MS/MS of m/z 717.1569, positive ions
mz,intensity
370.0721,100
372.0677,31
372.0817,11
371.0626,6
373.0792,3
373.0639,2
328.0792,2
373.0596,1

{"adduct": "[2M+Na]+", "neutral_mass": "347.0837", "formula": "C17H15ClFN3O2", "instrument": "Bruker timsTOF Pro 2", "collision_energy": "60 eV", "ccs": "231.6"}
